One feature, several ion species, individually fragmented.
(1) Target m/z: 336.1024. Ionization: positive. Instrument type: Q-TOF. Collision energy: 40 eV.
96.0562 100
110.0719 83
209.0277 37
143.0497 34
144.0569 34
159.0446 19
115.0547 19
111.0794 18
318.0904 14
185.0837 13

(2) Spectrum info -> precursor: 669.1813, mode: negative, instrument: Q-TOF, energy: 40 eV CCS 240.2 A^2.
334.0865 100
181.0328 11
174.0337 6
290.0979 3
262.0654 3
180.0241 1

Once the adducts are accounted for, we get 335.0951 from 336.1024 as [M+H]+; 335.0943 from 669.1813 as [2M-H]-.
formula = C15H17N3O4S
fragments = from the [M+H]+ precursor, 209.0277 C10H9O3S+; 159.0446 C10H7O2+; 143.0497 C10H7O+; 110.0719 C5H8N3+; 96.0562 C4H6N3+
smiles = CCn1cc(NS(=O)(=O)c2cc(C(=O)O)cc3c2CCC3)cn1
